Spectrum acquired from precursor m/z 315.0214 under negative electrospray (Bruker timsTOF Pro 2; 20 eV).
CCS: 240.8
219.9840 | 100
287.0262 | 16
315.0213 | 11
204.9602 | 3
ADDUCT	[M-H]-
CANDIDATE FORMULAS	C6H12ClF3N2O7 (+0.5 ppm), C12H13ClN2O4S (+0.7 ppm), C16H10FO4P (-4.4 ppm); 90 CHNOPSFCl formulas within 10 ppm
FORMULA	C12H13ClN2O4S
FRAGMENTS	287.0262 C11H12ClN2O3S-, 219.9840 C7H7ClNO3S-
SMILES	COc1ccc(S(=O)(=O)NCCc2cnoc2)cc1Cl
